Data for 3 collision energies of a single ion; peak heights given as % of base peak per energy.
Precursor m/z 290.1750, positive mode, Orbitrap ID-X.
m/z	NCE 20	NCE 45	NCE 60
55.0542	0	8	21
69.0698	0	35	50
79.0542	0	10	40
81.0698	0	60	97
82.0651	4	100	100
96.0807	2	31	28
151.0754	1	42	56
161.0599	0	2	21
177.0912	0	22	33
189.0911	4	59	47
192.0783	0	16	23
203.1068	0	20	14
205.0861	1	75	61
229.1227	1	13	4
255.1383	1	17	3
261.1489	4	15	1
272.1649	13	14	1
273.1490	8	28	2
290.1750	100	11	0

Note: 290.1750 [C17H24NO3+] is the top peak at low CE, replaced by 82.0651 [C5H8N+] once the energy is high.
1. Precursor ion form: [M+H]+
2. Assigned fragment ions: 273.1490 C17H21O3+, 272.1649 C17H22NO2+, 261.1489 C16H21O3+, 255.1383 C17H19O2+, 229.1227 C15H17O2+, 205.0861 C12H13O3+, 203.1068 C13H15O2+, 192.0783 C11H12O3+
3. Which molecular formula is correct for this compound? C17H23NO3
4. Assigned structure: COc1cc2c(cc1OC)C(=O)C(CC1CCNCC1)C2
